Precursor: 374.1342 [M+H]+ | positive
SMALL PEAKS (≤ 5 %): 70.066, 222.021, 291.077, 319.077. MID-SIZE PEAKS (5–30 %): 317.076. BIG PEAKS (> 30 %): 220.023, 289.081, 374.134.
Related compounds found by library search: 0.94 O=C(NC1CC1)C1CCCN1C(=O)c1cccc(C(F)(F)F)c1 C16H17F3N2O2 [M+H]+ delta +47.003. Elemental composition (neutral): C19H20FN3O2S. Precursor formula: C19H21FN3O2S+. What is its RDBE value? 11. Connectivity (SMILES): C1(C(=O)NC2CC2)CCCN1C(=O)c1cnc(Cc2ccccc2F)s1. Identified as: N-cyclopropyl-1-{2-[(2-fluorophenyl)methyl]-1,3-thiazole-5-carbonyl}pyrrolidine-2-carboxamide. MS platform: Bruker timsTOF Pro 2. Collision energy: 20 eV. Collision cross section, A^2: 190.9.
